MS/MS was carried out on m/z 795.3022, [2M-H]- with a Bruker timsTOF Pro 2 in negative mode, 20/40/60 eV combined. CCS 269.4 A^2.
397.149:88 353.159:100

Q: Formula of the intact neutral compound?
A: C21H20F2N4O2
